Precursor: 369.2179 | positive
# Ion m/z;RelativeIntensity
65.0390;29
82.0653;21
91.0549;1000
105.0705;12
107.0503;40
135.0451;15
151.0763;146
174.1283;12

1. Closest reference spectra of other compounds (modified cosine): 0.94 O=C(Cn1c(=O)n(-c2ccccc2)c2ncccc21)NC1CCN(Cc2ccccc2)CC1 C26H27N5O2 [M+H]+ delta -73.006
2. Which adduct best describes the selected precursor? [M+H]+
3. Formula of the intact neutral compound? C22H28N2O3
4. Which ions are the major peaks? 151.0763 C9H11O2+, 107.0503 C7H7O+, 91.0549 C7H7+
5. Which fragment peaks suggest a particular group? 107.0503 = hydroxybenzyl, 91.0549 = benzyl/tropylium
6. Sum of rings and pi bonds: 10
7. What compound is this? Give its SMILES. C1CN(Cc2ccccc2)CCC1NC(=O)Cc1ccc(OC)c(OC)c1
8. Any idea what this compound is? N-(1-benzylpiperidin-4-yl)-2-(3,4-dimethoxyphenyl)acetamide
9. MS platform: Bruker timsTOF Pro 2
10. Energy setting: 60 eV
11. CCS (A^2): 195.8
